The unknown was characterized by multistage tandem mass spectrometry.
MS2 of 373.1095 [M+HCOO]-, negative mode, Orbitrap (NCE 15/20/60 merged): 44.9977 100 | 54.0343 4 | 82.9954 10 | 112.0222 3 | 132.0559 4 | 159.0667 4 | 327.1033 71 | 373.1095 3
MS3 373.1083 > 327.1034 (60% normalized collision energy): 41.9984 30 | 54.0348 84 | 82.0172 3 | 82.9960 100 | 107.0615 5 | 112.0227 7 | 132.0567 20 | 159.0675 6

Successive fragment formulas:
C16H17N6O3S- -(CH2O2)-> C15H15N6OS-
{"formula": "C15H16N6OS", "smiles": "Cn1nc(-c2cnccn2)cc1CNC(=O)NCc1cccs1"}
